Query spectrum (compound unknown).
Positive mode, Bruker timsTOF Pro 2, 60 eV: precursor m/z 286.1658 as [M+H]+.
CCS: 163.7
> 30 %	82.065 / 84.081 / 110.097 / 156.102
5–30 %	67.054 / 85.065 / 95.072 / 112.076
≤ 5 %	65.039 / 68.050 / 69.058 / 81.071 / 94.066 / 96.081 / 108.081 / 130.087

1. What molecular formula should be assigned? C14H23NO5
2. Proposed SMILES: CC(OCC1CCCO1)C(=O)N1CCC(C)(C(=O)O)C1
